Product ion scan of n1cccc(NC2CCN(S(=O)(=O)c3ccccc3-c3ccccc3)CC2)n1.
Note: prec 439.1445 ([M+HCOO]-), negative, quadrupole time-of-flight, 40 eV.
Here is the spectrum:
148.089=9; 149.092=6; 151.099=17 = C7H11N4-; 153.070=86; 177.113=19; 217.032=100 = C12H9O2S-; 233.047=7; 393.139=19 = C21H21N4O2S-
CCS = 274.1
